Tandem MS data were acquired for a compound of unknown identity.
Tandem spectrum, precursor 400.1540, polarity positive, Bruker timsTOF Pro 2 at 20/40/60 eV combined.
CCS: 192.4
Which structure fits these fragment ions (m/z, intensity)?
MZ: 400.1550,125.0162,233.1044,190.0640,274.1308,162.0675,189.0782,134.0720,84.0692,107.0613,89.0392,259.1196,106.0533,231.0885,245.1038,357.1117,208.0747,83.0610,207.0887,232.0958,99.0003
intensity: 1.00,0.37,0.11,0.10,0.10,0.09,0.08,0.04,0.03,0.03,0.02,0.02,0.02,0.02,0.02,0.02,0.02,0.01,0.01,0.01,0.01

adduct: [M+H]+
formula: C20H22ClN5O2
smiles: c1(C(=O)N2CCN(Cc3cccc(Cl)c3)CC2)cc(C)nc2c1c(=O)[nH]n2C
